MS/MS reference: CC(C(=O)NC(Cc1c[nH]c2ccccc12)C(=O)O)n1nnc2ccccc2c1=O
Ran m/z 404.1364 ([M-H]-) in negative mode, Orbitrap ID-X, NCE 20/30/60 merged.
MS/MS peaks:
peakList = [(41.998, 17, "CNO-"), (100.003, 25, "C3H2NO3-"), (116.050, 18, "C8H6N-"), (128.050, 10, "C9H6N-"), (130.065, 47, "C9H8N-"), (131.037, 16), (142.065, 17, "C10H8N-"), (144.044, 10), (146.035, 10, "C7H4N3O-"), (146.060, 18), (157.076, 100, "C10H9N2-"), (174.055, 43), (186.055, 15), (203.081, 15), (229.060, 17, "C12H9N2O3-"), (332.138, 25)]
